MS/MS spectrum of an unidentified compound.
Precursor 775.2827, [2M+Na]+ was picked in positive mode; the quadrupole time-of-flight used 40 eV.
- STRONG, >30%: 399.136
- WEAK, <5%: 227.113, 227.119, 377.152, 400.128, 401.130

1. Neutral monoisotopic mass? 376.1457
2. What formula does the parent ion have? C38H48N4NaO8S2+
3. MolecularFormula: C19H24N2O4S
4. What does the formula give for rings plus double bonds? 9
5. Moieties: carboxylic acid, amide, thioether, benzene ring
6. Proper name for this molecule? 3-({[4-(cyclopentylcarbamoyl)phenyl]carbamoyl}methyl)thiolane-3-carboxylic acid
7. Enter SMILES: C1CSCC1(CC(=O)Nc1ccc(C(=O)NC2CCCC2)cc1)C(=O)O
